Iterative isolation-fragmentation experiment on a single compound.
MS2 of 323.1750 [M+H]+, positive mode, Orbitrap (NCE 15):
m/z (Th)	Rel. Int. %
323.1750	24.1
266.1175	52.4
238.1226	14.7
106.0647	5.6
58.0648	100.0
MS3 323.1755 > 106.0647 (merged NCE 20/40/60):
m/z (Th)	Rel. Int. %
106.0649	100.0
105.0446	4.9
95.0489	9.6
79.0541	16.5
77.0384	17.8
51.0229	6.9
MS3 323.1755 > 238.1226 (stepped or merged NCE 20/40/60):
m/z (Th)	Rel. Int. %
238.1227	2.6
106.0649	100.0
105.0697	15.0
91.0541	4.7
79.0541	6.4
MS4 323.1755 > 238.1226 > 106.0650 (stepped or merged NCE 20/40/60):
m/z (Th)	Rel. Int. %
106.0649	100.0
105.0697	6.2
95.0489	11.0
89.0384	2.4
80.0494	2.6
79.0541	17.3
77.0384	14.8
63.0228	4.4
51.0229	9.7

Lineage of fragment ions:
C20H23N2O2+ -(C13H15NO2)-> C7H8N+
C20H23N2O2+ -(C4H7NO)-> C16H16NO+ -(C9H8O)-> C7H8N+
{"formula": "C20H22N2O2", "smiles": "c1(CC(=O)NC2CC2)ccc(NC(=O)CCc2ccccc2)cc1"}
